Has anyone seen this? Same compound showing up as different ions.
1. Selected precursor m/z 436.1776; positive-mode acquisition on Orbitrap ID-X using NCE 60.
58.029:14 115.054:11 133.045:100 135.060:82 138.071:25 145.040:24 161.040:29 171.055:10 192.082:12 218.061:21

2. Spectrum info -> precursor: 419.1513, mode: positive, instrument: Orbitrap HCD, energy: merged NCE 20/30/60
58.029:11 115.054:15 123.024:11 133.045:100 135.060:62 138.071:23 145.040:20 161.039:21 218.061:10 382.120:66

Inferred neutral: 418.1438 from 436.1776 as [M+NH4]+; 418.1440 from 419.1513 as [M+H]+
1. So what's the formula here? C23H19FN4O3
2. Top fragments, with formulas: from the [M+NH4]+ precursor, 161.040 C10H6FO+, 145.040 C8H5N2O+, 138.071 C8H9FN+, 135.060 C9H8F+, 133.045 C9H6F+
3. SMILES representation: C#CCNC(=O)c1cccc(-c2noc(C3CC(=O)N(C)C3c3ccc(F)cc3)n2)c1
